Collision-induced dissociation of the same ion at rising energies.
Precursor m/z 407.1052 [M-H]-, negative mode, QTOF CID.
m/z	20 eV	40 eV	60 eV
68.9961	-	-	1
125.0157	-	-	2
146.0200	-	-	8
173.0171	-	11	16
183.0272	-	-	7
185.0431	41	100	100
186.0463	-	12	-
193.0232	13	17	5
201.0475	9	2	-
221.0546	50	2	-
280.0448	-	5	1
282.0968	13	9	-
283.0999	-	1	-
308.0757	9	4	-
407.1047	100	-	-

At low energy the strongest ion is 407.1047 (C20H18F3N2O2S-), but at high energy 185.0431 (C12H9S-) outgrows it.
{"fragments": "221.0546 C8H8F3N2O2-, 193.0232 C6H4F3N2O2-, 185.0431 C12H9S-, 173.0171 C6H3F2N2O2-", "formula": "C20H19F3N2O2S", "smiles": "O=C(NCC(F)(F)F)C1CCCN1C(=O)c1cc2c(s1)-c1ccccc1CC2"}
